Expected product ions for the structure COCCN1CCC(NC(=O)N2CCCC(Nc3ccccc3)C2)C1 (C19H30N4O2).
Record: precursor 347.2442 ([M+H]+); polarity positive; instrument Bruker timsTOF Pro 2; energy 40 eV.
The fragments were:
- tall, over 30%: 139.087 [C7H11N2O+] / 171.113 [C8H15N2O2+]
- medium, 5 to 30%: 84.082 [C5H10N+] / 96.081 [C6H10N+] / 111.056 [C5H7N2O+] / 128.108 [C7H14NO+]
- short, up to 5%: 143.082 [C6H11N2O2+] / 158.097 [C11H12N+] / 175.124 [C11H15N2+] / 203.119 [C12H15N2O+]
